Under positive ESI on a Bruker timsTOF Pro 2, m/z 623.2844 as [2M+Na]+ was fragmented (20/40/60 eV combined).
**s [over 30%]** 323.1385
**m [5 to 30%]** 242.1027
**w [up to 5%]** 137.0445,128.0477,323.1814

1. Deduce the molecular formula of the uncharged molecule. C17H20N2O3
2. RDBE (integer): 9
3. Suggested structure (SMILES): O=C(CN(Cc1ccco1)c1ccccc1)N1CCOCC1
